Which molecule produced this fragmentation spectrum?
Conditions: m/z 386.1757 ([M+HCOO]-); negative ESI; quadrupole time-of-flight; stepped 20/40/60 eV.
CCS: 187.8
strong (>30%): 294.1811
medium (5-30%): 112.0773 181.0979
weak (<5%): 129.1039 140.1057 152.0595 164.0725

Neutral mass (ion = [M+HCOO]-): 386.1757 - 44.9982 = 341.1775 Da.
formula_candidates=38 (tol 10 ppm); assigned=C16H27N3O3S; error=+0.5 ppm; rdbe=5
Fragment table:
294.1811 C15H24N3O3-, loss of C2H4O2S
181.0979 C9H13N2O2-, loss of C8H15NO3S
152.0595 C7H8N2O2-, loss of C10H20NO3S
129.1039 C6H13N2O-, loss of C11H15NO4S
112.0773 C6H10NO-, loss of C11H18N2O4S
Substructures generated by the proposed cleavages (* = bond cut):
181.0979 *CC(*)C(=O)N(CC)CC(=O)NCC
129.1039 *N(CC)CC(=O)NCC
112.0773 *N(*)C(=O)C1CCCC1
These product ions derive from CCNC(=O)CN(CC)C(=O)C1CSCN1C(=O)C1CCCC1, molecular formula C16H27N3O3S.
